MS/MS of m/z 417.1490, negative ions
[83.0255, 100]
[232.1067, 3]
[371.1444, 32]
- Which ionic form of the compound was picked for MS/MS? [M+HCOO]-
- Formulas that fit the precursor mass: C14H27Cl2FN4O2 (+3.5 ppm), C15H19F3N6O2 (-3.7 ppm), C17H31ClF2S2 (-4.2 ppm); 94 CHNOPSFCl formulas within 10 ppm
- Formula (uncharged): C15H19F3N6O2
- What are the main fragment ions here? 371.1444 C15H18F3N6O2-; 232.1067 C10H13F3N3-; 83.0255 C3H3N2O-
- Double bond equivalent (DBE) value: 8
- Proposed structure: Cc1nc(CNC(=O)N(C)CC2CCc3nc(C(F)(F)F)cn3C2)no1
- MS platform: Bruker timsTOF Pro 2
- Collision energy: 20 eV
- Collision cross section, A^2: 191.0
